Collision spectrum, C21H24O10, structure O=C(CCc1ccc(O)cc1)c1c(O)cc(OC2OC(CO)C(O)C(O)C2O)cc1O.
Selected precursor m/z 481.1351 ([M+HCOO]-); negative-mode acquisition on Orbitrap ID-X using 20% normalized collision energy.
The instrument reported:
273.0756  100.0 <C15H13O5->, 297.0752  22.0 <C17H13O5->, 315.0859  2.0 <C17H15O6->, 435.1272  68.4 <C21H23O10->
